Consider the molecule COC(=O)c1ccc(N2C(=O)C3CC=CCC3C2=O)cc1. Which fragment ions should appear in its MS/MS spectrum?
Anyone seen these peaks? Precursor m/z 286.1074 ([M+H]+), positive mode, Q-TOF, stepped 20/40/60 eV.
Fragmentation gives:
strong (>30%): 286.1082 254.0822 242.1182 188.0715 81.0708 79.0553 77.0393
medium (5-30%): 214.1226 200.0352 170.0608 142.0659 135.0451 122.0608 119.0130 103.0181 91.0548
